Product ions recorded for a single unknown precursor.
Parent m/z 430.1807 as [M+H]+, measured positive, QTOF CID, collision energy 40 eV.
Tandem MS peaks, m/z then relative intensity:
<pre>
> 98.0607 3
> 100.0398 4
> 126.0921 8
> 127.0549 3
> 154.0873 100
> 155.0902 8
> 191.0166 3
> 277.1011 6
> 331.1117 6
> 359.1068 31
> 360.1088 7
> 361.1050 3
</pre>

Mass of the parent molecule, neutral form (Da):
429.1722
Parent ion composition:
C22H28N3O4S+
Which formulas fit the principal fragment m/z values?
359.1068 C18H19N2O4S+; 331.1117 C17H19N2O3S+; 154.0873 C8H12NO2+; 126.0921 C7H12NO+; 100.0398 C4H6NO2+
What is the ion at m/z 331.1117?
C17H19N2O3S+
Losses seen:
C4H9N (pyrrolidine) to 359.1068
What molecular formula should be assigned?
C22H27N3O4S
Ring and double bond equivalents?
11
Functional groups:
amide; sulfonamide; benzene ring; piperazine; pyrrolidine
Which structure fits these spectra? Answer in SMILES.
O=C(CCC(=O)N1CCN(S(=O)(=O)c2ccc3ccccc3c2)CC1)N1CCCC1
Which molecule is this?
1-[4-(naphthalene-2-sulfonyl)piperazin-1-yl]-4-(pyrrolidin-1-yl)butane-1,4-dione
